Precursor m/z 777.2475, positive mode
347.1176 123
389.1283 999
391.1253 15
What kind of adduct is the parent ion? [2M+H]+
Assigned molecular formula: C18H20N4O4S
Instrument: Bruker timsTOF Pro 2
Which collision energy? 40 eV
Collision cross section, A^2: 255.9
